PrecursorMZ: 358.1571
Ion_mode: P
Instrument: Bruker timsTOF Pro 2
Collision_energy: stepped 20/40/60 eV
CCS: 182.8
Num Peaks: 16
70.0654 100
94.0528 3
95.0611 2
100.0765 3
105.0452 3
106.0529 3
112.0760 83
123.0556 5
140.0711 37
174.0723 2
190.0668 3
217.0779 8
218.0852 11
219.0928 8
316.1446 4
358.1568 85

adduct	[M+H]+
neutral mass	357.1489
candidate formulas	C13H26Cl2FN5O (-0.1 ppm), C19H20FN3O3 (+2.7 ppm), C18H28ClNO2S (-8.7 ppm); 67 CHNOPSFCl formulas within 10 ppm
formula	C19H20FN3O3
precursor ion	C19H21FN3O3+
diagnostic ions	70.0654 = pyrrolinium (proline/pyrrolidine immonium)
smiles	CC(=O)N1CCCC1C(=O)NCc1ccnc(Oc2ccc(F)cc2)c1
